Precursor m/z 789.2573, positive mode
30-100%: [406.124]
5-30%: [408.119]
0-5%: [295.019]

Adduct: [2M+Na]+
Formula: C17H25N3O3S2
Instrument: Bruker timsTOF Pro 2
Collision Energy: stepped 20/40/60 eV
Ccs: 276.4
